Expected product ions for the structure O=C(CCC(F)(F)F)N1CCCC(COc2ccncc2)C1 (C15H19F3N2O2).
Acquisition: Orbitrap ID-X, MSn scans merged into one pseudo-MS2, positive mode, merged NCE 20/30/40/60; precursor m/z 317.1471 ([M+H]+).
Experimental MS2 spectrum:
mz,intensity,formula
44.049,21,C2H6N+
69.070,3,C5H9+
70.065,4,C4H8N+
77.020,5,C3H3F2+
79.054,2,C6H7+
81.070,4,C6H9+
96.044,6,C5H6NO+
98.096,53,C6H12N+
125.021,3,C4H4F3O+
168.063,3,C6H9F3NO+
222.110,100,C10H15F3NO+
317.147,9,C15H20F3N2O2+
